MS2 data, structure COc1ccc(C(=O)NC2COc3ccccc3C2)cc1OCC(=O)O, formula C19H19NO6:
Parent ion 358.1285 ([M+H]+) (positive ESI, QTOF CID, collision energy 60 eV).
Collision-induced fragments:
peak_mz,Int. %,Annotation
77.0401,28.6,C6H5+
79.0553,15.8,C6H7+
93.0345,16.6,C6H5O+
94.0422,11.7,C6H6O+
95.0502,16.1,C6H7O+
103.0553,13.8,C8H7+
105.0709,63.6,C8H9+
107.0504,6.3,C7H7O+
108.0219,4.8,
110.0373,4.9,
111.0445,6.2,
121.0292,49.1,C7H5O2+
122.0371,100.0,C7H6O2+
133.0659,11.0,C9H9O+
135.0448,7.0,C8H7O2+
139.0400,9.5,C7H7O3+
149.0243,10.4,C8H5O3+
151.0397,34.7,C8H7O3+
181.0502,5.5,C9H9O4+
209.0458,28.0,C10H9O5+
